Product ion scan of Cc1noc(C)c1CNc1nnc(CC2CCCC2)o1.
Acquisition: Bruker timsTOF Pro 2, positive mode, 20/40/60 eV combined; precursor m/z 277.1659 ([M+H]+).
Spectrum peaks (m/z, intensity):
dominant [30-100%]: [110.0603 [C6H8NO+]; 168.1135 [C8H14N3O+]]
intermediate [5-30%]: [68.0502 [C4H6N+]; 277.1663 [C14H21N4O2+]; 151.0869 [C8H11N2O+]]
